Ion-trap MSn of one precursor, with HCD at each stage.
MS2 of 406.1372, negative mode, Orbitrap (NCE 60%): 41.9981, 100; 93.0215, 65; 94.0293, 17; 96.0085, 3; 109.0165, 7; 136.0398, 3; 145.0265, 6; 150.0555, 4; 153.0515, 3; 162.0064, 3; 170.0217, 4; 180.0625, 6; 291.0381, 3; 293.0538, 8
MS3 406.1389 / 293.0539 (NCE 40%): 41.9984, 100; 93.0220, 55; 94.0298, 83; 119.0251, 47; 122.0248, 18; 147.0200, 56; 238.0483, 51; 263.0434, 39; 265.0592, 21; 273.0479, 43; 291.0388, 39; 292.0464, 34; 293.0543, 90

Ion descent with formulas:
C20H19F3N3O3-, minus C6H11NO gives C14H8F3N2O2-
adduct	[M-H]-
formula	C20H20F3N3O3
smiles	CC(C)Oc1cncc(C(=O)N2CCNC(=O)C2c2ccc(C(F)(F)F)cc2)c1
